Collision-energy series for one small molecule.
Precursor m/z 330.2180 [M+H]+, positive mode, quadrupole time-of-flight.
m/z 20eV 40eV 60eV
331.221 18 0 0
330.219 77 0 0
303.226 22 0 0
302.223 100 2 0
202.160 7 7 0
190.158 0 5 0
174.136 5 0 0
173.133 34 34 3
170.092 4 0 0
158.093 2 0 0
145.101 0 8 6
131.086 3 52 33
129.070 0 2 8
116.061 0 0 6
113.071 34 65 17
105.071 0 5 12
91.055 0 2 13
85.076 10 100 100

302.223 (C18H28N3O+) is most intense at low collision energy but is overtaken by 85.076 (C4H9N2+) at high collision energy.
Question: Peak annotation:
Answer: 302.223 C18H28N3O+; 173.133 C13H17+; 131.086 C10H11+; 113.071 C5H9N2O+; 105.071 C8H9+; 91.055 C7H7+; 85.076 C4H9N2+
Question: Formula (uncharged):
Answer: C19H27N3O2
Question: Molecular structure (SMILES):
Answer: Cc1ccc(C2CCN(C(=O)CN3CCNC(=O)C3)C2(C)C)cc1
